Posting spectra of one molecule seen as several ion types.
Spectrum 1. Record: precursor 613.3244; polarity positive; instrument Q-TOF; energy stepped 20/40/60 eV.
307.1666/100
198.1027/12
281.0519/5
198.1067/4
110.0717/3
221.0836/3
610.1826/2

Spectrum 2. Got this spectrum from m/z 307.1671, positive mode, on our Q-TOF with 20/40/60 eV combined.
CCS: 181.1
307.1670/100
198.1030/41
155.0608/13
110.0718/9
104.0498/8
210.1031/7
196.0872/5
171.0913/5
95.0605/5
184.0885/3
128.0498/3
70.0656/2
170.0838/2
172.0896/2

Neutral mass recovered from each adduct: 306.1586 from 613.3244 as [2M+H]+, 306.1598 from 307.1671 as [M+H]+.
Formula: C17H18N6
Fragments: from the [2M+H]+ precursor, 307.1666 C17H19N6+, 198.1027 C12H12N3+, 110.0717 C5H8N3+
Smiles: c1ccc(-c2nccc(N3CCn4c(CC)nnc4C3)n2)cc1
